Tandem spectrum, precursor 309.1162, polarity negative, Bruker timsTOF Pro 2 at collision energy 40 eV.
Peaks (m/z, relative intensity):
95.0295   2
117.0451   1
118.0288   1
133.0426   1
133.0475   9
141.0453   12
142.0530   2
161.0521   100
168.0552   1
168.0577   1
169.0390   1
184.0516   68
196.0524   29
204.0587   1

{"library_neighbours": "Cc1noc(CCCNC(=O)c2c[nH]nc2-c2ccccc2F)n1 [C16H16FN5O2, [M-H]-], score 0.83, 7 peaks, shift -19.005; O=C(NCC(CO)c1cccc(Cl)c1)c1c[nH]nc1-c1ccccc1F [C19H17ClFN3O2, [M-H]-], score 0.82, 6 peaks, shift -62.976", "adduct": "[M-H]-", "candidate_formulas": "C17H15FN4O (+1.6 ppm), C6H18ClF3N8O (-3.0 ppm), C9H19FN6O3S (+3.7 ppm), C17H18N4S (-5.6 ppm), C10H20FN4O4P (+9.2 ppm); 39 CHNOPSFCl formulas within 10 ppm", "formula": "C17H15FN4O", "fragments": "196.0524 C11H6N3O-, 184.0516 C10H6N3O-, 161.0521 C9H6FN2-, 141.0453 C9H5N2-", "smiles": "O=C(NCCc1cccnc1)c1c[nH]nc1-c1ccccc1F", "name": "3-(2-fluorophenyl)-N-[2-(pyridin-3-yl)ethyl]-1H-pyrazole-4-carboxamide"}
